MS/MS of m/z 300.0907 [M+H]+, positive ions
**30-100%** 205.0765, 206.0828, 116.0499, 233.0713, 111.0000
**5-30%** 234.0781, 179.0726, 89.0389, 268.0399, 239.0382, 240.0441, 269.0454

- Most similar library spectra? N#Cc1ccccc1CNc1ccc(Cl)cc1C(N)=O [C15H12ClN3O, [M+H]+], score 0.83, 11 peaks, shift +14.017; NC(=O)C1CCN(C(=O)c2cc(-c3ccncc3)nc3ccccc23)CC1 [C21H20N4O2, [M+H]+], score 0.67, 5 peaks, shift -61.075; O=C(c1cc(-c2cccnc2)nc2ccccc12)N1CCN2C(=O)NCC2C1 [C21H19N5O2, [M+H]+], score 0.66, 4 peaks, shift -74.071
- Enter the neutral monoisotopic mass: 299.0825
- What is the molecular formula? C16H14ClN3O
- Compute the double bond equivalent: 11
- Structure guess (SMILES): CNC(=O)c1cc(Cl)ccc1NCc1ccccc1C#N
- Instrument: Bruker timsTOF Pro 2
- Collision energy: 60 eV
- Collision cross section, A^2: 166.9
